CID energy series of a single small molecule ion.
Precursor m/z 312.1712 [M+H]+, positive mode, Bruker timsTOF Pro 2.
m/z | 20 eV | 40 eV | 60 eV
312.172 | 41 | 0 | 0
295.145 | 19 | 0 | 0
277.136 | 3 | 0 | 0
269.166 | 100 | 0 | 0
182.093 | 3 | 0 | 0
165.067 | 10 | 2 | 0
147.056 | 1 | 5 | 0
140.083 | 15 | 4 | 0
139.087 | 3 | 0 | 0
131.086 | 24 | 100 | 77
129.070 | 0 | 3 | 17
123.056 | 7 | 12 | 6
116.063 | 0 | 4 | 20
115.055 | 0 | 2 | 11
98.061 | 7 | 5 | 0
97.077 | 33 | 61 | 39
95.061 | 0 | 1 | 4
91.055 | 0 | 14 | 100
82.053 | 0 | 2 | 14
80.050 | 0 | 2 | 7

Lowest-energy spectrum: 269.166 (C17H21N2O+) on top. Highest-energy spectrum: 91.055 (C7H7+) on top.
1. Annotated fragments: 295.145 C18H19N2O2+; 269.166 C17H21N2O+; 140.083 C6H10N3O+; 131.086 C10H11+; 129.070 C10H9+; 123.056 C6H7N2O+; 116.063 C9H8+; 115.055 C9H7+
2. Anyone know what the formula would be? C18H21N3O2
3. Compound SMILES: C1CCC(CC(=O)Nc2cc(C(N)=O)n(C)c2)c2ccccc21
